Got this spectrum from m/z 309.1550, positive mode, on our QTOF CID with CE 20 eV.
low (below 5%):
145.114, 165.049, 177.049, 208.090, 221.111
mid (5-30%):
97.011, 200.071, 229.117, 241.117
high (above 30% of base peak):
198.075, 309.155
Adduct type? [M+H]+. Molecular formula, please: C15H21FN4S. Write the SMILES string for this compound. CN(Cc1ncc[nH]1)CC1CC(F)CN1Cc1cccs1.
